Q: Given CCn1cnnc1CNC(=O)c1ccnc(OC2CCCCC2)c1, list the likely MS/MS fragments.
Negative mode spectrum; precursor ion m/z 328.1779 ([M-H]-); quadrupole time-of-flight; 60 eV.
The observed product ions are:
<msms>
  <peak mz="93.023" intensity="100"/>
  <peak mz="69.047" intensity="16"/>
  <peak mz="95.036" intensity="11" label="C3H3N4-"/>
  <peak mz="176.108" intensity="3" label="C11H14NO-"/>
  <peak mz="176.105" intensity="2"/>
</msms>
CCS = 191.6
